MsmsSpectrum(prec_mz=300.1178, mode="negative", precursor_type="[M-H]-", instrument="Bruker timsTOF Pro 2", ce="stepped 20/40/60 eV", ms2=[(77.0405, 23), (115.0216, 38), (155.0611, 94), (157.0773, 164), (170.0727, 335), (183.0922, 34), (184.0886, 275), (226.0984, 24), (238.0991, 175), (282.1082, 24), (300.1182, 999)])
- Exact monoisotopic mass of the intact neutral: 301.1249
- Precursor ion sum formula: C16H18N3OS-
- Top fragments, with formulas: 238.0991 C14H12N3O-, 184.0886 C11H10N3-, 170.0727 C10H8N3-, 157.0773 C10H9N2-, 155.0611 C10H7N2-, 115.0216 C5H7OS-
- Determine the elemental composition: C16H19N3OS
- What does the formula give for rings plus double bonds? 9
- Groups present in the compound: alcohol; aniline nitrogen; thioether; benzene ring; pyrimidine
- In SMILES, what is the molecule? C1(O)(CNc2ccnc(-c3ccccc3)n2)CCSCC1
